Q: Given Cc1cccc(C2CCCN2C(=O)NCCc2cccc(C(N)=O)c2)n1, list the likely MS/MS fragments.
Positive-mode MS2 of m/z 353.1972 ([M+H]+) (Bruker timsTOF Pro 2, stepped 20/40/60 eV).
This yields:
DOMINANT: [163.124 [C10H15N2+]]
INTERMEDIATE: [94.066 [C6H8N+] 131.073 [C9H9N+] 132.081 [C9H10N+] 134.097 [C9H12N+] 146.097 [C10H12N+] 189.103 [C11H13N2O+] 353.198 [C20H25N4O2+]]
MINOR: [133.089 [C9H11N+] 144.081 [C10H10N+]]
CCS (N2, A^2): 175.8
